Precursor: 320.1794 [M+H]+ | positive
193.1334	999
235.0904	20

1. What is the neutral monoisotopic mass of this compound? 319.1718
2. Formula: C17H25N3OS
3. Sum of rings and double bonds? 7
4. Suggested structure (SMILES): C1CCC(NC(=S)N2CCN(c3cccc(OC)c3)CC2)C1
5. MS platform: Orbitrap ID-X
6. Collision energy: NCE 20
